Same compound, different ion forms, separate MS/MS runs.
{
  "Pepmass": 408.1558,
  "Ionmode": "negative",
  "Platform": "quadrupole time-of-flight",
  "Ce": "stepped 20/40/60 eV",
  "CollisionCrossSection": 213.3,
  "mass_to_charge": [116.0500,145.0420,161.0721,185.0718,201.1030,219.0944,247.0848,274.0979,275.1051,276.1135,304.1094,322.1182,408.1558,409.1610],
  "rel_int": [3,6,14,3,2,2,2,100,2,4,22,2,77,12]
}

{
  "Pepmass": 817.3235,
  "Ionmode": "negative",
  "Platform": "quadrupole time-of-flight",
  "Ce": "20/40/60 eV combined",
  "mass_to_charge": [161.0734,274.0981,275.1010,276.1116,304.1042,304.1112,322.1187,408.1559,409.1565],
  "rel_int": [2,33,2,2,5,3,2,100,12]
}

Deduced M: 409.1631 from 408.1558 as [M-H]-, 409.1654 from 817.3235 as [2M-H]-.
Molecular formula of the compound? C22H23N3O5. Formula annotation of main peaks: from the [M-H]- precursor, 304.1094 C18H14N3O2-; 276.1135 C17H14N3O-; 274.0979 C17H12N3O-; 185.0718 C11H9N2O-. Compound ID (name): 3-{1-[3-(2,4-dimethoxyphenyl)-1-phenyl-1H-pyrazol-4-yl]-N-methylformamido}propanoic acid. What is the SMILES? COc1ccc(-c2nn(-c3ccccc3)cc2C(=O)N(C)CCC(=O)O)c(OC)c1.
